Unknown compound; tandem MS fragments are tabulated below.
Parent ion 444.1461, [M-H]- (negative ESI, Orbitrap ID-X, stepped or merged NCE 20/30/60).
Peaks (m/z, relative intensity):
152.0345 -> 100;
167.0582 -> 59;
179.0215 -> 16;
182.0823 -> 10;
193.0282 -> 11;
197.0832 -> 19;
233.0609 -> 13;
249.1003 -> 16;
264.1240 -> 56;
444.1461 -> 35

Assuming [M-H]-, subtracting the adduct gives 444.1461 + 1.0073 = 445.1534 Da for the neutral.
Mass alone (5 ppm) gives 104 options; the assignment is C21H24ClN5O4, error +3.8 ppm, RDBE 12.
Main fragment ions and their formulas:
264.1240 C14H18NO4-, loss of C7H5ClN4
197.0832 C11H9N4-, loss of C10H14ClNO4
193.0282 C8H6ClN4-, loss of C13H17NO4
182.0823 C9H12NO3-, loss of C12H11ClN4O
Structural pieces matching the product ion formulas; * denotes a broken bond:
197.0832 *c1ccc2nnc(N3CCCC(*)C3)n2c1
182.0823 *Nc1cc(OC)c(OC)c(OC)c1
Annotated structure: 1-{6-CHLORO-[1,2,4]TRIAZOLO[4,3-A]PYRIDIN-3-YL}-N-(3,4,5-TRIMETHOXYPHENYL)PIPERIDINE-3-CARBOXAMIDE (C21H24ClN5O4), N1(c2nnc3ccc(Cl)cn23)CCCC(C(=O)Nc2cc(OC)c(OC)c(OC)c2)C1
